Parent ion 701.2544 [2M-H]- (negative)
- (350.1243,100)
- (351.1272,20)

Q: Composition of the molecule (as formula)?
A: C16H16F3N5O
Q: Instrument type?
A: Bruker timsTOF Pro 2
Q: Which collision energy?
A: stepped 20/40/60 eV
Q: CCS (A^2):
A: 254.9
